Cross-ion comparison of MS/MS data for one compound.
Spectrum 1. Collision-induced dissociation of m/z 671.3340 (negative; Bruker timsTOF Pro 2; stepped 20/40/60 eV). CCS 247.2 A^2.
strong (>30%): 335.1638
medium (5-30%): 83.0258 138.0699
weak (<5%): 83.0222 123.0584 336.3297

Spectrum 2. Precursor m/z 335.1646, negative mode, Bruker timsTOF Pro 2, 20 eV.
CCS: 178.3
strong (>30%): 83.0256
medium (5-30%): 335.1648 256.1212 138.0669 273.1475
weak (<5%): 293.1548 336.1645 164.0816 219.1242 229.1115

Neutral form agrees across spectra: 336.1706 from 671.3340 as [2M-H]-, 336.1719 from 335.1646 as [M-H]-.
Q: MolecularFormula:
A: C15H21FN6O2
Q: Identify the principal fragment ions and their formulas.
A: from the [2M-H]- precursor, 335.1638 C15H20FN6O2-
Q: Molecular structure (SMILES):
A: CCc1cc(C(=O)NCC2CC(F)CN2Cc2noc(C)n2)[nH]n1
